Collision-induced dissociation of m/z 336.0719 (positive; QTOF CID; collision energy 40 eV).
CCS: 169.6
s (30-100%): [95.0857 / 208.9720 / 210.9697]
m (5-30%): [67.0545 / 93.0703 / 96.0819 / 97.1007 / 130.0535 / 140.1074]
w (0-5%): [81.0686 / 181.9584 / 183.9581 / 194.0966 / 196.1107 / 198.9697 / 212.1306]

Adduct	[M+H]+
Neutral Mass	335.0633
Precursor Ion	C15H19BrN3O+
Fragments	208.9720 C8H6BrN2+, 95.0857 C7H11+, 67.0545 C5H7+
Formula	C15H18BrN3O
Rdbe	8
Groups	amide, aniline nitrogen, nitrile, benzene ring, aryl bromide
Smiles	c1(NCC2CCC(C(N)=O)CC2)ccc(Br)cc1C#N
Name	4-{[(4-bromo-2-cyanophenyl)amino]methyl}cyclohexane-1-carboxamide
